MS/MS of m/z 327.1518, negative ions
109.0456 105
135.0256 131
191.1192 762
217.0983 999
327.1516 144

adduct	[M-H]-
formula	C19H21FN2O2
groups	amide; benzene ring; aryl fluoride
smiles	CCc1ccc(CNC(=O)CNC(=O)Cc2cccc(F)c2)cc1
instrument	Bruker timsTOF Pro 2
collision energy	20 eV
ccs	182.8
